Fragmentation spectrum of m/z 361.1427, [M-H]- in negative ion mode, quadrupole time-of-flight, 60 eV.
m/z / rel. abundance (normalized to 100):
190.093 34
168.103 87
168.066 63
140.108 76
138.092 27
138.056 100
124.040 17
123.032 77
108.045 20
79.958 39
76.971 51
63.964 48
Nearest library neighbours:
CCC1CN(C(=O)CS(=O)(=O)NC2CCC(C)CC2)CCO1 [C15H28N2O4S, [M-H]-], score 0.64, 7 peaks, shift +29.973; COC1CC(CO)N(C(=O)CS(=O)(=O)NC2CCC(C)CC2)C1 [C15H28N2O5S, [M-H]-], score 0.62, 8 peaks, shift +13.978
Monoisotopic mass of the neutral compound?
362.1512
Q: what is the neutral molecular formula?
C15H26N2O6S
Q: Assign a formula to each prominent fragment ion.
168.066 C8H10NO3-, 138.056 C7H8NO2-, 123.032 C6H5NO2-
Enter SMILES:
CC1CCC(NS(=O)(=O)CC(=O)N2CCOC(CC(=O)O)C2)CC1
